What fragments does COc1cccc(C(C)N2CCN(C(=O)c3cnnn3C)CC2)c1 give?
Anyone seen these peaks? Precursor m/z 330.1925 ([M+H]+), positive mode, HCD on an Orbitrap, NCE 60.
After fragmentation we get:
|peak_mz|intensity|Ion|
|---|---|---|
|56.049|4|C3H6N+|
|70.065|6|C4H8N+|
|71.060|4||
|79.054|36|C6H7+|
|84.055|3|C3H6N3+|
|85.076|4|C4H9N2+|
|91.054|3|C7H7+|
|95.049|10|C6H7O+|
|103.054|30|C8H7+|
|105.070|100|C8H9+|
|113.071|8|C5H9N2O+|
|120.057|16|C8H8O+|
|135.080|71|C9H11O+|
|196.119|12|C8H14N5O+|
